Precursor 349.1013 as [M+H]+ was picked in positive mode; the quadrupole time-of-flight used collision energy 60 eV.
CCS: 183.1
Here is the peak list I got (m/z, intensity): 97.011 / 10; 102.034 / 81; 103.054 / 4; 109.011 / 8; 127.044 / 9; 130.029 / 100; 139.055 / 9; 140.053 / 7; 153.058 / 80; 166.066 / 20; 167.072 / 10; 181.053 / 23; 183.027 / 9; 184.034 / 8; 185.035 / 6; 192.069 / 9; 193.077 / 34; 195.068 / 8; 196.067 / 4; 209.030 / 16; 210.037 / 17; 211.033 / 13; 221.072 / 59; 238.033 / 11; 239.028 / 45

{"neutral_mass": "348.0932", "precursor_ion": "C20H17N2O2S+", "fragments": "239.028 C13H7N2OS+, 238.033 C14H8NOS+, 211.033 C12H7N2S+, 185.035 C10H5N2O2+, 130.029 C8H4NO+, 103.054 C8H7+", "formula": "C20H16N2O2S", "rdbe": "14", "groups": "benzene ring, thiophene", "smiles": "O=c1c2ccccc2c(-c2cccs2)nn1CCOc1ccccc1"}
